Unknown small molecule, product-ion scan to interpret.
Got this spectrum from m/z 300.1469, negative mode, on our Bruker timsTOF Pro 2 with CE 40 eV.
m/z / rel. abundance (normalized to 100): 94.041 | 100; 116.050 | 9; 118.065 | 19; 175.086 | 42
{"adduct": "[M-H]-", "formula": "C15H19N5O2", "smiles": "CNC(=O)c1ccc(CN2CCOCC2c2nc[nH]n2)cc1", "name": "N-methyl-4-{[3-(1H-1,2,4-triazol-3-yl)morpholin-4-yl]methyl}benzamide"}
